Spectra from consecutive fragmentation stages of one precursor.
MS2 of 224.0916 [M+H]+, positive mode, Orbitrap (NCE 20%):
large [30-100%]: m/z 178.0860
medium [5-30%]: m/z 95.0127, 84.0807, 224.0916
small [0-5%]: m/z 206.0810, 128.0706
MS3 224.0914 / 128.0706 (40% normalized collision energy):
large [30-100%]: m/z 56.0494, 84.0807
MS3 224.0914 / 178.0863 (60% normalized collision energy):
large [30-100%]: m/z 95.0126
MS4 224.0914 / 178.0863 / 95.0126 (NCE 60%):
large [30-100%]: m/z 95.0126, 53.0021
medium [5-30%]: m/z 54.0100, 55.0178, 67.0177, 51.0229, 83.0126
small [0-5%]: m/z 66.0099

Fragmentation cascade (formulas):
C11H14NO4+, minus C5H4O2 gives C6H10NO2+
C11H14NO4+, minus CH2O2 gives C10H12NO2+, minus C5H9N gives C5H3O2+
What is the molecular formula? C11H13NO4. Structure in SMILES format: O=C(O)C1CCCCN1C(=O)c1ccco1. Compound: 1-(furan-2-carbonyl)piperidine-2-carboxylic acid.
